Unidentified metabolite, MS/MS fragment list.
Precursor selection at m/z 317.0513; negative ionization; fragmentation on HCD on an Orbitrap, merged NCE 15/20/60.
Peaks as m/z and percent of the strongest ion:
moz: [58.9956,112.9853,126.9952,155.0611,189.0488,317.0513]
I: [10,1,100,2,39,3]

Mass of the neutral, [M-H]- basis: 317.0513 + 1.0073 = 318.0586 Da
Filtering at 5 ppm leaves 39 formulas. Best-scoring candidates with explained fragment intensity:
C14H11FN4O2S -0.3 ppm, 99%
C15H15N2O2PS -1.9 ppm, 99%
C16H15ClN2OS -2.5 ppm, 99%
The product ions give C16H15ClN2OS and C14H11FN4O2S the same support; formula: C16H15ClN2OS (-2.5 ppm, RDBE 10).
Candidate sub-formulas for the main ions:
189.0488 C10H9N2S-, loss of C6H5ClO
126.9952 C6H4ClO-, loss of C10H10N2S
58.9956 C2H3S-, loss of C14H11ClN2O
Give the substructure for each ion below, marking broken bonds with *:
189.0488 *CCSCc1nc2ccccc2[nH]1
126.9952 *Oc1ccc(Cl)cc1
Compound: Clc1ccc(OCCSCc2nc3ccccc3[nH]2)cc1; Formula: C16H15ClN2OS
